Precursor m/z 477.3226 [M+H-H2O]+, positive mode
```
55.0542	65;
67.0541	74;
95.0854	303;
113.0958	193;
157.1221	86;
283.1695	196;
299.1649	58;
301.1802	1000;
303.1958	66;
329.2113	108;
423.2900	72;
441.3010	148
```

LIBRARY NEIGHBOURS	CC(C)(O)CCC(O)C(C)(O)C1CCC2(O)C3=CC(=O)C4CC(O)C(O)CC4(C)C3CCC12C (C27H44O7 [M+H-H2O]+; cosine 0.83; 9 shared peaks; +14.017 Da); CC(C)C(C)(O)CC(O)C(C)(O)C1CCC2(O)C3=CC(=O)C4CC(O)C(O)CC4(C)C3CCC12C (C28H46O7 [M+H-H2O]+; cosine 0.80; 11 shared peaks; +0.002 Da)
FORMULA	C28H46O7
FRAGMENTS	441.3010 C28H41O4+, 301.1802 C19H25O3+, 283.1695 C19H23O2+, 113.0958 C7H13O+, 95.0854 C7H11+
CLASS	Steroids and steroid derivatives / Bile acids, alcohols and derivatives
NP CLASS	Terpenoids; Steroids; Ecdysteroids
GROUPS	ketone; alcohol; steroid-type tetracycle
NAME	Makisteron-A
SMILES	CC(CC(O)C(C)(O)C1CCC2(O)C3=CC(=O)C4CC(O)C(O)CC4(C)C3CCC12C)C(C)(C)O
REPORTED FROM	Taxus cuspidata, Rhaponticum carthamoides, Tinospora hainanensis and 10 more
INSTRUMENT	Orbitrap ID-X, MSn scans merged into one pseudo-MS2
COLLISION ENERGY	merged NCE 20/30/40/60
